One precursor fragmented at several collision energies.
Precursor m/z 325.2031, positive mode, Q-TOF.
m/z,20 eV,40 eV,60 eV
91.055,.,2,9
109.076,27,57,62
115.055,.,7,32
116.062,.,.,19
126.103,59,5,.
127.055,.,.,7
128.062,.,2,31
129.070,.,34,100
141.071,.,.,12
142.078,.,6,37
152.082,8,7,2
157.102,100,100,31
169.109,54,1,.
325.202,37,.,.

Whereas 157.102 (C12H13+) is the most intense fragment under gentle conditions, 129.070 (C10H9+) prevails under harsh ones.
- Adduct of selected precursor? [M+H]+
- Top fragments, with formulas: 169.109 C7H13N4O+; 157.102 C12H13+; 142.078 C11H10+; 141.071 C11H9+; 129.070 C10H9+; 128.062 C10H8+; 126.103 C6H12N3+; 116.062 C9H8+
- Deduce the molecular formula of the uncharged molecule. C19H24N4O
- What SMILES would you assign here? Cn1nccc1CCNC(=O)NC1CC2CCCc3cccc1c32
